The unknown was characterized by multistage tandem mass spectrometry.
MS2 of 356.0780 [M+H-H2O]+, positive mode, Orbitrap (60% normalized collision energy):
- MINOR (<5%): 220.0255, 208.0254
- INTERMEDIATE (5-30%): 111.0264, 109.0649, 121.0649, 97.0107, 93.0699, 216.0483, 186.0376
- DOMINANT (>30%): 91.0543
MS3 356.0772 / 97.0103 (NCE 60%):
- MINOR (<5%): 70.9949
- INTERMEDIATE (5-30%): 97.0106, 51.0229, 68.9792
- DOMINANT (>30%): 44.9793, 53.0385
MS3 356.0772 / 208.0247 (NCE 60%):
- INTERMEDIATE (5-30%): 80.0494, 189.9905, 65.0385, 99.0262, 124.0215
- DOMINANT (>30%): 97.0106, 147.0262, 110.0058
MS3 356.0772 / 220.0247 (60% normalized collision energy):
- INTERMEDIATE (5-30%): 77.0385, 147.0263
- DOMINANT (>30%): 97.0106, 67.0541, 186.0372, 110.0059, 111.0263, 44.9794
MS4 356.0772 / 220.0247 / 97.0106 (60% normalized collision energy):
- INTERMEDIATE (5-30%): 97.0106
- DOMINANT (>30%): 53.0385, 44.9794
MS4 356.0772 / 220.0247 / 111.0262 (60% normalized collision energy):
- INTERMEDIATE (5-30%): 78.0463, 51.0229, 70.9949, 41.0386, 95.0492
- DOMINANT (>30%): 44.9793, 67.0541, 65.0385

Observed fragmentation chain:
C19H18NO2S2+, minus C14H13NO2S gives C5H5S+
C19H18NO2S2+, minus C9H8O2 gives C10H10NS2+
C19H18NO2S2+, minus C8H8O2 gives C11H10NS2+, minus C6H5NS gives C5H5S+
C19H18NO2S2+, minus C8H8O2 gives C11H10NS2+, minus C5H3NS gives C6H7S+
Formula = C19H19NO3S2
Smiles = C(=O)(COc1ccccc1C)NCC(O)(c1cccs1)c1cccs1
